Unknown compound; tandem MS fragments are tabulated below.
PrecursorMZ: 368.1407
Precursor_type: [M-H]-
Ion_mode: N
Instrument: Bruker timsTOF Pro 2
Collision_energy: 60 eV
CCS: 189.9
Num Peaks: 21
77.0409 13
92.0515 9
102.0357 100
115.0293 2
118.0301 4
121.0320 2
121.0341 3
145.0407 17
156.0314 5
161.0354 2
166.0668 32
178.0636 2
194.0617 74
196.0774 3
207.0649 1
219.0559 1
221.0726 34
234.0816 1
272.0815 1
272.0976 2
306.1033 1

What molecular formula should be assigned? C23H19N3O2. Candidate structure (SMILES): CC(NC(=O)c1ccccc1NC(=O)c1ccccc1)c1ccc(C#N)cc1.
